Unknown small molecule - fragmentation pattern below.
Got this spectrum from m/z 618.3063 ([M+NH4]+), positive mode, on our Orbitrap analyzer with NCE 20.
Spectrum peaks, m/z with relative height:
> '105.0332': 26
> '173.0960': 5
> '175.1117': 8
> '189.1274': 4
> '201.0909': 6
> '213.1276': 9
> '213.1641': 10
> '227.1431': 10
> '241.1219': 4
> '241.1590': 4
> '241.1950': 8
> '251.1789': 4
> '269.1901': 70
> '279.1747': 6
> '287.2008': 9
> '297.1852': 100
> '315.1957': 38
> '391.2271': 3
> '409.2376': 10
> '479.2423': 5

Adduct [M+NH4]+ -> M = 618.3063 - 18.0338 = 600.2725 Da
5 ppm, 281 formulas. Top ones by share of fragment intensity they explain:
C31H37N8O3P -0.2 ppm, 100%
C36H40O8 +0.3 ppm, 100%
C32H37ClN8O2 -0.5 ppm, 100%
Coverage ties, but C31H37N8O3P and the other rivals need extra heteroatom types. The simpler C36H40O8 is right (+0.3 ppm; RDBE 17).
Observed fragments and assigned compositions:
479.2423 C29H35O6+, loss of C7H9NO2
409.2376 C26H33O4+, loss of C10H11NO4
391.2271 C26H31O3+, loss of C10H13NO5
315.1957 C20H27O3+, loss of C16H17NO5
297.1852 C20H25O2+, loss of C16H19NO6
105.0332 C7H5O+, loss of C29H39NO7; benzoyl
Into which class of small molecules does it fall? Prenol lipids / Diterpenoids
The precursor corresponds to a C36H40O8 species with structure CC(=O)OC12CC(C)C(OC(=O)c3ccccc3)C1C=C(C)C(OC(=O)c1ccccc1)CC(=O)C(C)(C)C=CC(C)C2=O.
Isomers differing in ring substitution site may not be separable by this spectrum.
